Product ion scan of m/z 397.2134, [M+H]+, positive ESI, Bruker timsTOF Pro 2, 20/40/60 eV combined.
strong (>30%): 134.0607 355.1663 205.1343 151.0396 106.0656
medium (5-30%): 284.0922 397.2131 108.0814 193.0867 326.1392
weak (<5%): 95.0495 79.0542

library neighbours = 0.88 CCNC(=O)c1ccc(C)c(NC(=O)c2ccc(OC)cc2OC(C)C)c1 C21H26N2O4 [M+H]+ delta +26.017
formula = C23H28N2O4
groups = amide; methoxy; benzene ring
smiles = COc1ccc(C(=O)Nc2cc(C(=O)NCC3CC3)ccc2C)c(OC(C)C)c1
